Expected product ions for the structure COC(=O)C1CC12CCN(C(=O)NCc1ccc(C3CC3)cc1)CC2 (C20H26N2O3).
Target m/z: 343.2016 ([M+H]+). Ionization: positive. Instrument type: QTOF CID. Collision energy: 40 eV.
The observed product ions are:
mz,intensity
131.086,999
91.055,231
116.062,120
129.070,59
93.071,56
115.055,53
110.097,46
109.065,44
CCS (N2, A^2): 187.4
